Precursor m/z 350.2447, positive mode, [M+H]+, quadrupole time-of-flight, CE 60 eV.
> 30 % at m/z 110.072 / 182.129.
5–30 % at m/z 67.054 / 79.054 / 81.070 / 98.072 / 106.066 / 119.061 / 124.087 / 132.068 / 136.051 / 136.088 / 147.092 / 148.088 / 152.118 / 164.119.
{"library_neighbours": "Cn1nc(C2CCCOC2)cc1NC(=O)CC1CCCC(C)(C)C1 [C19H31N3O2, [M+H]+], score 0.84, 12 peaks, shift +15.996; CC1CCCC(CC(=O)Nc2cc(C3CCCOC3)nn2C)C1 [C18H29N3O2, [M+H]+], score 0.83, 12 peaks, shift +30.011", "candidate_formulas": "C12H31N9OS (+0.6 ppm), C19H31N3O3 (+2.5 ppm), C14H32ClN7O (+5.0 ppm), C16H35N3O3S (-7.1 ppm); 17 CHNOPSFCl formulas within 10 ppm", "formula": "C19H31N3O3", "fragments": "182.129 C9H16N3O+; 164.119 C9H14N3+; 110.072 C5H8N3+", "rdbe": "6", "groups": "amide; pyrazole", "smiles": "C1CCOCC1c1cc(NC(=O)CC2CCOC(C(C)C)C2)n(C)n1"}
